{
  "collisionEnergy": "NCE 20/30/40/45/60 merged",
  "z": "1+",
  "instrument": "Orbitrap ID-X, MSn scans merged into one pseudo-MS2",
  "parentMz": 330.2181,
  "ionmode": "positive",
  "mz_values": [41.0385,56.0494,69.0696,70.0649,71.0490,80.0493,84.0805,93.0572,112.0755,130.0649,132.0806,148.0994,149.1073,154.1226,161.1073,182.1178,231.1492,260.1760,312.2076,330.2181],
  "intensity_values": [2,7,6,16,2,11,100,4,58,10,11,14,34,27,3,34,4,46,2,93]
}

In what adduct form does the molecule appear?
[M+H]+
What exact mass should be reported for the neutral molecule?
329.2103
Candidate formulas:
C12H27N9S (-0.6 ppm), C19H27N3O2 (+1.5 ppm), C16H28FN3O3 (-2.0 ppm); 12 CHNOPSFCl formulas within 5 ppm
What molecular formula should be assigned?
C19H27N3O2
Diagnostic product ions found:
84.0805 = tetrahydropyridinium (piperidine type), 70.0649 = pyrrolinium (proline/pyrrolidine immonium)
Sum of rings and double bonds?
8
Tentative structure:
CCCC(=O)N1CCCC(C(=O)N2CCCC2c2ccncc2)C1
